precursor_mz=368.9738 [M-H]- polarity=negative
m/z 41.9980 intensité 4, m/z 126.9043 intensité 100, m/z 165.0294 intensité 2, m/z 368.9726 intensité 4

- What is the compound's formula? C13H11IN2O3
- Interpreted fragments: 126.9043 I-, 41.9980 CNO-
- What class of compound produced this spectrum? Benzene and substituted derivatives / Benzoic acids and derivatives
- Which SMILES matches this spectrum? N(NC(=O)c1ccccc1I)C(=O)c1ccoc1C
- Which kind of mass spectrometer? Orbitrap ID-X, MSn scans merged into one pseudo-MS2
- Collision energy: NCE 15/20/40/60 merged
